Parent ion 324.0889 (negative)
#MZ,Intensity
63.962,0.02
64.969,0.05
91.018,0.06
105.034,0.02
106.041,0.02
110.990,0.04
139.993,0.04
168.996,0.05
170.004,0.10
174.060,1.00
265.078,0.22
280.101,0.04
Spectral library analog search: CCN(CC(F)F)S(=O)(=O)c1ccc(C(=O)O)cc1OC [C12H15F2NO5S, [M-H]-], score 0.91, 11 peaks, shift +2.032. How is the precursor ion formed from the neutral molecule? [M-H]-. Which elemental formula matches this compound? C15H19NO5S. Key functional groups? carboxylic acid, methoxy, sulfonamide, benzene ring, piperidine. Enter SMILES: C=CC1CCN(S(=O)(=O)c2ccc(C(=O)O)cc2OC)CC1. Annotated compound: 4-[(4-ethenylpiperidin-1-yl)sulfonyl]-3-methoxybenzoic acid. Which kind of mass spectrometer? Bruker timsTOF Pro 2. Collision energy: 40 eV. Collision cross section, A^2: 181.3.
